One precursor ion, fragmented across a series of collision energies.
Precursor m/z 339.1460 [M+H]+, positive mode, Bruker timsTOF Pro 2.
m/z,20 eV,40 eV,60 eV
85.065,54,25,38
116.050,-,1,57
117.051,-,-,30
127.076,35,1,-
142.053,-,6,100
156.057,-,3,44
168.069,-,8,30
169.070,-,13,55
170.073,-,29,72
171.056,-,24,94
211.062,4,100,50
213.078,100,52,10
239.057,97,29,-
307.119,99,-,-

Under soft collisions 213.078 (C11H9N4O+) leads; under hard collisions 142.053 (C9H6N2+) leads.
Q: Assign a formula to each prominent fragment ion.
307.119 C17H15N4O2+; 239.057 C12H7N4O2+; 213.078 C11H9N4O+; 211.062 C11H7N4O+; 171.056 C10H7N2O+; 168.069 C11H8N2+; 142.053 C9H6N2+; 85.065 C5H9O+
Anyone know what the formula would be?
C18H18N4O3
Translate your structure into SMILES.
O(C)CC1(Cc2nc(-c3ccc(Oc4ncccn4)cc3)no2)CC1
